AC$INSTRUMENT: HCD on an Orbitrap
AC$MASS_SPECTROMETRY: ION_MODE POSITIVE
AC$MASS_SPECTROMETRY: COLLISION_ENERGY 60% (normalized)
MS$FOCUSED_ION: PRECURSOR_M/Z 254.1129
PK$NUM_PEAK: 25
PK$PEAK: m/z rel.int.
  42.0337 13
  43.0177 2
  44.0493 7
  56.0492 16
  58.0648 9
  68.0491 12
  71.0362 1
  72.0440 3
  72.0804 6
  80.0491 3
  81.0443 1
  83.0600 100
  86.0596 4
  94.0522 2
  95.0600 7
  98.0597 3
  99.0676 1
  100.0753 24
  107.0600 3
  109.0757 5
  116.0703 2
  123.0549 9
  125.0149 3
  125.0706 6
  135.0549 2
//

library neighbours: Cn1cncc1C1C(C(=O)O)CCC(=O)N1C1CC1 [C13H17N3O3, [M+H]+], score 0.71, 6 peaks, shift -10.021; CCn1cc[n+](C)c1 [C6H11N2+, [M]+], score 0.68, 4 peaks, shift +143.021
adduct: [M+H]+
candidate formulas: C11H15N3O4 (-2.5 ppm), C12H16FN3S (+2.9 ppm), C11H21ClFNS (-4.4 ppm); 6 CHNOPSFCl formulas within 5 ppm
formula: C11H15N3O4
fragments: 123.0549 C6H7N2O+; 100.0753 C5H10NO+; 95.0600 C5H7N2+; 83.0600 C4H7N2+; 68.0491 C4H6N+; 58.0648 C3H8N+; 56.0492 C3H6N+; 42.0337 C2H4N+
diagnostic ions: 100.0753 = methylene-morpholinium
smiles: CCN1C(=O)COC(C(=O)O)C1c1ccnn1C
